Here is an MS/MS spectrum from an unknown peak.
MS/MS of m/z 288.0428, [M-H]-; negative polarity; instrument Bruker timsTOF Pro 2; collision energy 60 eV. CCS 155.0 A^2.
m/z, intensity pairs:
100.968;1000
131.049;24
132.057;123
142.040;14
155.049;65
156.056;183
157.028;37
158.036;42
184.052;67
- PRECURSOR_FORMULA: C11H9F3N3OS-
- Can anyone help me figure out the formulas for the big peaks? 156.056 C9H6N3-; 132.057 C7H6N3-; 100.968 CF3S-
- formula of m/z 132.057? C7H6N3-
- Top-ranked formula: C11H10F3N3OS
- Moieties: amide, thioether, benzene ring, pyrazole, trifluoromethyl
- Tentative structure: CC(SC(F)(F)F)C(=O)Nc1cccc2cn[nH]c12
